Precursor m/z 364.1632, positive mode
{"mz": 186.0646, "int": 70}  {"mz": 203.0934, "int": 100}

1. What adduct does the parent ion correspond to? [M+Na]+
2. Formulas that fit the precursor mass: C19H23N3O3 (+0.1 ppm), C11H27N5O5S (+2.0 ppm), C17H28NO4P (-4.7 ppm); 20 CHNOPSFCl formulas within 5 ppm
3. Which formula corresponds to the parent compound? C19H23N3O3
4. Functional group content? amide, benzene ring, pyrrolidine, pyrimidine
5. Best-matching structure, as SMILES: CC(C)c1ccc(OCC(=O)N2CCC(Oc3ncccn3)C2)cc1
6. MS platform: Orbitrap ID-X
7. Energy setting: NCE 45
